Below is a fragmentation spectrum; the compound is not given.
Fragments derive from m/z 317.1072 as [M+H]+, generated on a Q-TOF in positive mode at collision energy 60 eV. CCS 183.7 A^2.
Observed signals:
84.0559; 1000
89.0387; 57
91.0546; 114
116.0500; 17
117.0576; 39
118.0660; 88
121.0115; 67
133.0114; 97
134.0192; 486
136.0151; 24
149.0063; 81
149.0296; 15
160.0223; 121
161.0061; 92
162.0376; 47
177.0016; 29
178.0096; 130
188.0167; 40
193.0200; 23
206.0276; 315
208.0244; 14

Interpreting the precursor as [M+H]+ gives M = 317.1072 - 1.0073, i.e. 316.0999 Da.
At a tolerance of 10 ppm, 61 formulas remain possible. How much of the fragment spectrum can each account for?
C7H18ClFN8OS +0.8 ppm, 90%
C15H16N4O2S +1.7 ppm, 100%
C12H17FN4O3S -1.9 ppm, 99%
C10H17ClN8S +4.4 ppm, 93%
Record: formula C15H16N4O2S; mass accuracy +1.7 ppm; RDBE 10; chosen by fragment support.
Identify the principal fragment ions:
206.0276 C10H8NO2S+, loss of C5H9N3
160.0223 C9H6NS+, loss of C6H11N3O2
134.0192 C8H6S+, loss of C7H11N4O2
133.0114 C8H5S+, loss of C7H12N4O2
84.0559 C3H6N3+, loss of C12H11NO2S
These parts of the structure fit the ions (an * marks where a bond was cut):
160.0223 *CNc1ccc2sc(*)cc2c1
134.0192 *c1ccc2sc(*)cc2c1
133.0114 *c1ccc2sc(*)cc2c1
84.0559 *c1nncn1C
Pretty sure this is CCOC(=O)c1cc2cc(NCc3nncn3C)ccc2s1 - formula checks out as C15H16N4O2S.
